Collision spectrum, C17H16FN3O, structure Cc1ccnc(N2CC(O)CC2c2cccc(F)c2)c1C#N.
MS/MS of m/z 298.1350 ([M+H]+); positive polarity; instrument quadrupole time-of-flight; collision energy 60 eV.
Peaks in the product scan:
90.0346 22
117.0453 39 C7H5N2+
121.0766 30 C7H9N2+
127.0546 33 C10H7+
133.0646 23 C9H9O+
146.0580 100
170.0721 34
CCS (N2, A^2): 167.9
